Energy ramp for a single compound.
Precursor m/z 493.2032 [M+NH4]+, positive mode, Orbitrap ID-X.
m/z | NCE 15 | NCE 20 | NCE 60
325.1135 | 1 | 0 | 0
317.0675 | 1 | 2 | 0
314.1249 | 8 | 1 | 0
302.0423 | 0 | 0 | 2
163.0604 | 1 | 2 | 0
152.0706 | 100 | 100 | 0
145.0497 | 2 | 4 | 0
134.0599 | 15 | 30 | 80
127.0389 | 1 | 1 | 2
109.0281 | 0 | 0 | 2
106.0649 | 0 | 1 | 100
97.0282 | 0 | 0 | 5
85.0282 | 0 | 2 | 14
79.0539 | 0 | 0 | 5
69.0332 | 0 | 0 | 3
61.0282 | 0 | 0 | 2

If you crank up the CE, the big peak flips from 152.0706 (C8H10NO2+) to 106.0649 (C7H8N+).
fragments	152.0706 C8H10NO2+, 134.0599 C8H8NO+, 106.0649 C7H8N+, 85.0282 C4H5O2+
formula	C20H29NO12
class	Fatty acyl glycosides
smiles	NC(=O)C(OC1OC(COC2OC(CO)C(O)C(O)C2O)C(O)C(O)C1O)c1ccccc1
